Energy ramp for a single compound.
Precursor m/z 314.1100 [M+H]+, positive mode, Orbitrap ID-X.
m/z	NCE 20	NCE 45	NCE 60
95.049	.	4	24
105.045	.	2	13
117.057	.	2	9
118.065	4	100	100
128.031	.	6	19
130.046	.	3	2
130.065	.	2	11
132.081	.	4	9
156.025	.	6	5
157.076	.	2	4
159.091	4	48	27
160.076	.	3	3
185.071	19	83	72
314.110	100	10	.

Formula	C17H13F2N3O
Name	N-(3,5-difluorophenyl)-5-methyl-1-phenyl-1H-pyrazole-4-carboxamide
Smiles	Cc1c(C(=O)Nc2cc(F)cc(F)c2)cnn1-c1ccccc1
